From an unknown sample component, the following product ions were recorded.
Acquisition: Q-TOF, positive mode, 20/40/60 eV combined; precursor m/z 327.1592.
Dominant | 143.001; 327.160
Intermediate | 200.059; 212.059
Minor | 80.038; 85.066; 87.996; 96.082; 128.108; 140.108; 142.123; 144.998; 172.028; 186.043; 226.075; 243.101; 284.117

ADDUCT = [M+H]+
FORMULA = C15H23ClN4O2
SMILES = Cn1ncc(Cl)c1C(=O)N1CCCN(CC2CCCO2)CC1
